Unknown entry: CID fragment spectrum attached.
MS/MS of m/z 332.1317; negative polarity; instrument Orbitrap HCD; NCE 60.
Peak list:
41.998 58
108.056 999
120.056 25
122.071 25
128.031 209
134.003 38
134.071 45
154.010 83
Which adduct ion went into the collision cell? [M-H]-
Best-fit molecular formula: C16H17F2N5O
Connectivity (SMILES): c1c(F)cc(NC(=O)N2CCN(c3ccc(C)nn3)CC2)cc1F
